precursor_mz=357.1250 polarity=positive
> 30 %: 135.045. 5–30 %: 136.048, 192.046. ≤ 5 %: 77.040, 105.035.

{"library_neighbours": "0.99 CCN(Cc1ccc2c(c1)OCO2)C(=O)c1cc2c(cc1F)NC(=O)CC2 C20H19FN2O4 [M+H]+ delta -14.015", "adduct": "[M+H]+", "formula": "C19H17FN2O4", "rdbe": "12", "smiles": "c1cc2c(cc1CN(C)C(=O)c1cc3c(cc1F)NC(=O)CC3)OCO2", "name": "N-[(1,3-dioxaindan-5-yl)methyl]-7-fluoro-N-methyl-2-oxo-1,2,3,4-tetrahydroquinoline-6-carboxamide", "instrument": "Bruker timsTOF Pro 2", "collision_energy": "40 eV", "ccs": "185.7"}
